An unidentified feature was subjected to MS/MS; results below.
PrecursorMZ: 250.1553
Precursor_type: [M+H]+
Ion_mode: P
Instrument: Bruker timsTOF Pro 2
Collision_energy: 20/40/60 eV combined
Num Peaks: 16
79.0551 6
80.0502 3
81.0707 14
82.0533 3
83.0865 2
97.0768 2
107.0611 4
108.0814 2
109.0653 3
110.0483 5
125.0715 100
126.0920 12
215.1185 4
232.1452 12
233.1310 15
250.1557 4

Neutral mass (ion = [M+H]+): 250.1553 - 1.0073 = 249.1480 Da.
The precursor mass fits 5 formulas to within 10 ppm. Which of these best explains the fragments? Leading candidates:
C13H19N3O2 +1.2 ppm, 98%
C10H20FN3O3 -3.4 ppm, 33%
C8H20ClN7 +4.6 ppm, 22%
C11H24NO3P -5.4 ppm, 32%
Consensus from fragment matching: C13H19N3O2 (+1.2 ppm error, RDBE 6).
Product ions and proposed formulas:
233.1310 C13H17N2O2+, loss of ammonia (H3N)
232.1452 C13H18N3O+, loss of water (H2O)
126.0920 C7H12NO+, loss of C6H8N2O
125.0715 C6H9N2O+, loss of C7H11NO
110.0483 C5H6N2O+, loss of C8H14NO
81.0707 C6H9+, loss of C7H11N3O2
79.0551 C6H7+, loss of C7H13N3O2
Candidate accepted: Cn1cccc(NC(=O)C2CCCC(N)C2)c1=O, C13H19N3O2.
